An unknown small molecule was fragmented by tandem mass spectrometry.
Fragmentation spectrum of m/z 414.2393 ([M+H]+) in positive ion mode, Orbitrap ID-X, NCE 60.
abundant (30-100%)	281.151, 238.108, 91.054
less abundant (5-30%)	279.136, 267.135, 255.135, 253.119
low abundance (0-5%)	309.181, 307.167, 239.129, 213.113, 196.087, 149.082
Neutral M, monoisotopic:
413.2328
Report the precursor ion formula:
C24H28N7+
Exercise: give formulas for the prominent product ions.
281.151 C15H17N6+, 267.135 C14H15N6+, 255.135 C13H15N6+, 238.108 C13H12N5+, 91.054 C7H7+
Proposed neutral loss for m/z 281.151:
C9H11N
Write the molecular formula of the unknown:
C24H27N7
SMILES:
Cc1ccc(Nc2nc(N3CCN(Cc4ccccc4)CC3)nc3c2cnn3C)cc1
